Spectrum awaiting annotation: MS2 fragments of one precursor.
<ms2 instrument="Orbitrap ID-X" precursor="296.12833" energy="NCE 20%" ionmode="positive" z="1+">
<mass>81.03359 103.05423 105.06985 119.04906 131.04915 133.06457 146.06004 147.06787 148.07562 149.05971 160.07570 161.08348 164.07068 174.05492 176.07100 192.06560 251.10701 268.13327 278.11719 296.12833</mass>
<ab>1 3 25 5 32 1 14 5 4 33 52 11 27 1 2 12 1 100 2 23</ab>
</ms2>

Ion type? [M+H]+
Chemical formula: C18H17NO3
Best-matching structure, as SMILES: O=C(O)c1ccc(CCNC(=O)C2Cc3ccccc32)cc1
